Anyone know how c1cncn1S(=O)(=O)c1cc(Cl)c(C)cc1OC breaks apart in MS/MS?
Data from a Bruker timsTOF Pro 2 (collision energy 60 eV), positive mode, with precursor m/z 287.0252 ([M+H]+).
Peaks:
strong (>30%): 77.0389 [C6H5+] 89.0389 [C7H5+] 91.0544 [C7H7+] 98.9998 112.0077 125.0156 [C7H6Cl+]
medium (5-30%): 108.0571 110.9998 [C6H4Cl+] 138.9948 [C7H4ClO+]
